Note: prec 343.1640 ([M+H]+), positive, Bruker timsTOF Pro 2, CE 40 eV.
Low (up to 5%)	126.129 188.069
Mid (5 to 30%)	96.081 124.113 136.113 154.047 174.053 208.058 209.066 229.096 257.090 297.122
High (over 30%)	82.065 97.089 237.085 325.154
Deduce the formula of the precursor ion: C17H22F3N2O2+
Assign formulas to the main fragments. 325.154 C17H20F3N2O+, 97.089 C6H11N+, 82.065 C5H8N+
Give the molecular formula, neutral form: C17H21F3N2O2
Predicted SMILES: C1CC(N2CCCC(C)(O)C2)C(=O)N1c1ccccc1C(F)(F)F
